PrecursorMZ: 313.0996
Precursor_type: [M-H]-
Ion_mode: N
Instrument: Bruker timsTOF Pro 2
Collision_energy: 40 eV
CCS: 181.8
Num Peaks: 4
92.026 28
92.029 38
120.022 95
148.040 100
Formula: C17H15FN2O3
Smiles: N#Cc1cc(F)ccc1COc1ccc(C(=O)NCCO)cc1
